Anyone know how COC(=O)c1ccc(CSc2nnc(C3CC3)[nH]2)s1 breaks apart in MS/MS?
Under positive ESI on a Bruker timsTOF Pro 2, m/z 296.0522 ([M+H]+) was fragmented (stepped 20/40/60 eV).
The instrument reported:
strong (>30%): 127.022 [C6H7OS+] 155.017 [C7H7O2S+]
medium (5-30%): 97.011 [C5H5S+] 111.998 [C3H2N3S+] 154.044 [C6H8N3S+] 157.014
weak (<5%): 65.039 84.003 [C4H4S+] 96.003 [C5H4S+] 99.026 [C5H7S+] 129.017 296.053 [C12H14N3O2S2+]
